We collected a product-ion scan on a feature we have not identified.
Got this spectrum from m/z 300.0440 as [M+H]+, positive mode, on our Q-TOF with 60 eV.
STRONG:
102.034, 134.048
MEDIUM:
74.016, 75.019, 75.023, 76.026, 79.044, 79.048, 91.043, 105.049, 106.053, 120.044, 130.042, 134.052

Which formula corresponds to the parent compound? C14H9N3O3S. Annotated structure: N#Cc1cccc(S(=O)(=O)Nc2noc3ccccc23)c1.
